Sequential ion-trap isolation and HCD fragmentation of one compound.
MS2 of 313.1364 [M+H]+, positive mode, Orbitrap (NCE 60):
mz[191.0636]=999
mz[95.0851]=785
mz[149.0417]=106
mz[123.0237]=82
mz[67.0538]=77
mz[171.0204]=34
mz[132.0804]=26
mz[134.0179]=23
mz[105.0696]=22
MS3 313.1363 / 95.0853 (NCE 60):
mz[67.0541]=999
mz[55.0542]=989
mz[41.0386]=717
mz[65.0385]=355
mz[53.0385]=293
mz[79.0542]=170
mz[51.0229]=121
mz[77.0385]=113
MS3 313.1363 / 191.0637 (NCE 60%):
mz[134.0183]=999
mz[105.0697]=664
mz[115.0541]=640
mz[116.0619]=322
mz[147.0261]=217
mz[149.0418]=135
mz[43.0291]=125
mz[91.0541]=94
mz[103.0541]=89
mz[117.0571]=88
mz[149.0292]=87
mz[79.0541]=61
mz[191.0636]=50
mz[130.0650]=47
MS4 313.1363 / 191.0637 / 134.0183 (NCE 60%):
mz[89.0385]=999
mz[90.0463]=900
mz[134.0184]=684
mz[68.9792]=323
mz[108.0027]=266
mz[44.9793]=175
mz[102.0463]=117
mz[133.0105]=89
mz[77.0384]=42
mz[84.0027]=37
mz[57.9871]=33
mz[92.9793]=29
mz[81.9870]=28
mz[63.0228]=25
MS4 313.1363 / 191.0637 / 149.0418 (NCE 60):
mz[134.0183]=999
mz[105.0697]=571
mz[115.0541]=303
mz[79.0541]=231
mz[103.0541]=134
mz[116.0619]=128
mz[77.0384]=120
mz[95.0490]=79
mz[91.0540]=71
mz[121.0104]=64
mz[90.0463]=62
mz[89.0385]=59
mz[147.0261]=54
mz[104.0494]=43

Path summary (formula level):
C18H21N2OS+, minus C11H10N2OS gives C7H11+
C18H21N2OS+, minus C8H10O gives C10H11N2S+, minus CH2N2 gives C9H9S+
Question: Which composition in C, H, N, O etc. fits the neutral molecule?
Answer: C18H20N2OS
Question: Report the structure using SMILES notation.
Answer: Cc1sc(NC(=O)C2CC3CCC2C3)nc1-c1ccccc1
